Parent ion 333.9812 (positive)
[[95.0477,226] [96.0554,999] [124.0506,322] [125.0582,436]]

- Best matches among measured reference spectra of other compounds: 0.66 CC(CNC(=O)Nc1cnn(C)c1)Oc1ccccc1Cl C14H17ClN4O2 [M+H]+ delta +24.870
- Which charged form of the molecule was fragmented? [M+H]+
- Exact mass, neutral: 332.9742
- Predicted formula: C11H9Cl2N3O3S
- Formula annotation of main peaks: 125.0582 C5H7N3O+, 124.0506 C5H6N3O+, 96.0554 C4H6N3+, 95.0477 C4H5N3+
- Translate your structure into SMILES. COc1nccnc1NS(=O)(=O)c1cccc(Cl)c1Cl
- Instrument: Orbitrap ID-X
- Collision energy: 60% (normalized)
